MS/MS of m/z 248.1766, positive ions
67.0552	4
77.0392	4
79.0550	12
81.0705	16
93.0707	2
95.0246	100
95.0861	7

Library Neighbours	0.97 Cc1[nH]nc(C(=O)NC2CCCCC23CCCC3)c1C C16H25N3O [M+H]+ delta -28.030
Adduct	[M+H]+
Formula	C14H21N3O
Fragments	95.0861 C7H11+, 95.0246 C4H3N2O+, 81.0705 C6H9+, 79.0550 C6H7+, 77.0392 C6H5+, 67.0552 C5H7+
Smiles	O=C(NC1CCCCC12CCCC2)c1cc[nH]n1
Instrument	Bruker timsTOF Pro 2
Collision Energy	60 eV
Ccs	160.0
